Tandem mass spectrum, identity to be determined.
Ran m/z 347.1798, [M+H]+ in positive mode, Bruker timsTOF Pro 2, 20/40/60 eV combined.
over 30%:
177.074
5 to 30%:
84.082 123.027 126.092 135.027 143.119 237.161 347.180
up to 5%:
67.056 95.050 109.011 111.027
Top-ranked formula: C19H26N2O2S. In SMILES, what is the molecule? CC(=O)N1CCC(NC(=O)C2(Sc3ccccc3)CCCC2)CC1.
